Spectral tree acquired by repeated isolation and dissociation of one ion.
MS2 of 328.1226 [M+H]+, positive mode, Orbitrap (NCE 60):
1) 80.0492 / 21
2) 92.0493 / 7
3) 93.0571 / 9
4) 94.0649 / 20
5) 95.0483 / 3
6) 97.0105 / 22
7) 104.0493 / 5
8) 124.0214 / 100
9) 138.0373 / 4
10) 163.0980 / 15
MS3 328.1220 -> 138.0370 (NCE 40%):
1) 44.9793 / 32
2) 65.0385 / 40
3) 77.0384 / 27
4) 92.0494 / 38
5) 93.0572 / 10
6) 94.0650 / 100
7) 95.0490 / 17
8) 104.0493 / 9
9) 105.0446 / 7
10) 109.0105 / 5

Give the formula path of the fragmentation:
C16H18N5OS+ -(C9H10N4O)-> C7H8NS+
FORMULA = C16H17N5OS
SMILES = CC(C)c1nnc2ccc(SCC(=O)Nc3ccccc3)nn12
